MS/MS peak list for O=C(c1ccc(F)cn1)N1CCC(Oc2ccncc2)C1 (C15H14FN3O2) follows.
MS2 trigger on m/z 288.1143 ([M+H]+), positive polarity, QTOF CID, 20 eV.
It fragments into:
> 30 %: 193.0774 [C10H10FN2O+],96.0449 [C5H6NO+],124.0197 [C6H3FNO+]
5–30 %: 288.1148 [C15H15FN3O2+],96.0248 [C5H3FN+]
Ion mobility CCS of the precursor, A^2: 172.0
